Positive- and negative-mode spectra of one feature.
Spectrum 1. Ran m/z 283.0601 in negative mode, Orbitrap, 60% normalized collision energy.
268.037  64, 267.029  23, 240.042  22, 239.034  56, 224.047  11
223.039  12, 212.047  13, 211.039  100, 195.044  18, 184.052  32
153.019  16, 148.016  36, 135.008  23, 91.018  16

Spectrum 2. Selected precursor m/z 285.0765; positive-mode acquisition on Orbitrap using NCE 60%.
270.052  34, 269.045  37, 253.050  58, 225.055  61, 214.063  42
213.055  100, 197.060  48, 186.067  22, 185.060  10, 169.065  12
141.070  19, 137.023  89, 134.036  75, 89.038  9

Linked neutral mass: 284.0674 from 283.0601 as [M-H]-, 284.0692 from 285.0765 as [M+H]+
formula	C16H12O5
fragments	from the [M+H]+ precursor, 270.052 C15H10O5+, 269.045 C15H9O5+, 253.050 C15H9O4+, 225.055 C14H9O3+, 134.036 C8H6O2+
np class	Shikimates and Phenylpropanoids > Isoflavonoids > Isoflavones
smiles	COc1cc(-c2coc3cc(O)ccc3c2=O)ccc1O
name	3'-Methoxydaidzein
reported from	Dalbergia odorifera, Tephrosia purpurea, Tephrosia pumila, Tephrosia cinerea and 3 more
